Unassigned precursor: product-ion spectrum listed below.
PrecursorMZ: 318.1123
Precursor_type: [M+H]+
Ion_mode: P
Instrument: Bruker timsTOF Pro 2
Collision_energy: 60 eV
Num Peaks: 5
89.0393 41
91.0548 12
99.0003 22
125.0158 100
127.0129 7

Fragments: 125.0158 C7H6Cl+; 99.0003 C5H4Cl+; 91.0548 C7H7+; 89.0393 C7H5+
Formula: C15H16ClN5O
Groups: methoxy, aniline nitrogen, benzene ring, imidazole, pyrimidine, aryl chloride
Smiles: CCn1cnc2c(NCc3cccc(Cl)c3OC)ncnc21
Name: N-[(3-chloro-2-methoxyphenyl)methyl]-9-ethyl-9H-purin-6-amine
